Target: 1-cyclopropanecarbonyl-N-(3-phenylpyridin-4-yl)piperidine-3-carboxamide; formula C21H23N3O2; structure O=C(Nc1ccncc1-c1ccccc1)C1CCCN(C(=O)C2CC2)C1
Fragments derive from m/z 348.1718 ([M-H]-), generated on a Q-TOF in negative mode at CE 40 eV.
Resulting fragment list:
strong (>30%): 110.060 169.077 280.145 348.172
medium (5-30%): 84.045 152.108
weak (<5%): 83.049 85.029 166.087 167.062
